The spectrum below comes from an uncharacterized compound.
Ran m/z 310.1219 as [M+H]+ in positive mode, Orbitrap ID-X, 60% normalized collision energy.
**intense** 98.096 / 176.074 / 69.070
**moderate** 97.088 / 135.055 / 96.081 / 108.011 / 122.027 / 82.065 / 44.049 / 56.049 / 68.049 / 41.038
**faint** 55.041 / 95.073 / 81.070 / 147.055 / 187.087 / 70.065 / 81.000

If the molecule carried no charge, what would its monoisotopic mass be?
309.1147
State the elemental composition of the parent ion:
C14H20N3O3S+
Main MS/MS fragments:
176.074 C7H14NO2S+; 98.096 C6H12N+; 69.070 C5H9+
The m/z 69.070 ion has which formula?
C5H9+
The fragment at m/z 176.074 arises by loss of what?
C7H6N2O
Molecular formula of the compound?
C14H19N3O3S
DBE:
7
Notes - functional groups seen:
sulfonamide; benzene ring; piperidine
Propose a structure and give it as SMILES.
CS(=O)(=O)N1CCC(CNc2nc3ccccc3o2)CC1
